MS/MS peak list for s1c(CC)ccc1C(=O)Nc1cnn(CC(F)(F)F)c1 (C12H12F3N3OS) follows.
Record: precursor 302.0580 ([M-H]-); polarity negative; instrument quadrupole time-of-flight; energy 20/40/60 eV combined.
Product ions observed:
```
mz=302.0583 | i=100
mz=219.0472 | i=4
mz=190.0238 | i=48
mz=170.0174 | i=94
mz=163.0125 | i=17
mz=150.0107 | i=7
mz=143.0059 | i=16
mz=122.9997 | i=12
mz=122.0160 | i=15
mz=111.0278 | i=76
mz=108.0205 | i=8
mz=96.0038 | i=4
```
CCS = 169.4
